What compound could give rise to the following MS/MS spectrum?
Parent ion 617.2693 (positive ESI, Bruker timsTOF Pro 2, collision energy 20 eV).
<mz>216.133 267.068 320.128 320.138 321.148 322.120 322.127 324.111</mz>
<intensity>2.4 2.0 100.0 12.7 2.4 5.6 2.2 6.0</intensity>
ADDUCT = [2M+Na]+
PRECURSOR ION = C30H46N2NaO6S2+
FORMULA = C15H23NO3S
SMILES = O=S(=O)(Cc1ccccc1)NCC1(CCO)CCCC1
